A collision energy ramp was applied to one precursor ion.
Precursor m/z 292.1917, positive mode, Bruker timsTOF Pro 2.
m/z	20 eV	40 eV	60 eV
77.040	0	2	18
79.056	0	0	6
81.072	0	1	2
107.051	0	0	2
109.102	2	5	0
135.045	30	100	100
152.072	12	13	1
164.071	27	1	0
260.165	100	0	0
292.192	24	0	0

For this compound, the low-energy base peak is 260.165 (C16H22NO2+) and the high-energy base peak is 135.045 (C8H7O2+).
ADDUCT	[M+H]+
FRAGMENTS	260.165 C16H22NO2+, 164.071 C9H10NO2+, 152.072 C8H10NO2+, 135.045 C8H7O2+, 77.040 C6H5+
FORMULA	C17H25NO3
SMILES	C1CC(OC)CCC1(C)CNC(=O)c1occ2c1CCC2
